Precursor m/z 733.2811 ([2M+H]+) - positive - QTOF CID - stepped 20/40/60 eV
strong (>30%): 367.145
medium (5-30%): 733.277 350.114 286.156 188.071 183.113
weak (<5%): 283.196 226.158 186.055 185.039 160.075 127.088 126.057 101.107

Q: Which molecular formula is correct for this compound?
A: C16H22N4O4S
Q: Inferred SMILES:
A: CC1CN(C(=O)C2CC(=O)N(c3cccc(S(N)(=O)=O)c3)C2)CCN1
Q: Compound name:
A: 3-[4-(3-methylpiperazine-1-carbonyl)-2-oxopyrrolidin-1-yl]benzene-1-sulfonamide
